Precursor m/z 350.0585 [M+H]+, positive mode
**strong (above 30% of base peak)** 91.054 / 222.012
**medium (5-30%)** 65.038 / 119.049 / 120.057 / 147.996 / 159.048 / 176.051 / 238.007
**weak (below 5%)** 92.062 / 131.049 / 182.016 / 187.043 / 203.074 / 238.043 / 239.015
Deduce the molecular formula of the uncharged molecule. C17H13ClFNO4
Major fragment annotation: 238.007 C11H6ClFNO2+, 222.012 C11H6ClFNO+, 91.054 C7H7+
Into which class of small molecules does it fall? Benzene and substituted derivatives / 2-phenoxypropionic acid esters
SMILES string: C#CCOC(=O)C(C)Oc1ccc(Oc2ncc(Cl)cc2F)cc1
Structure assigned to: Clodinafop-Propargyl
Instrument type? Orbitrap ID-X
Energy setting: 60% (normalized)
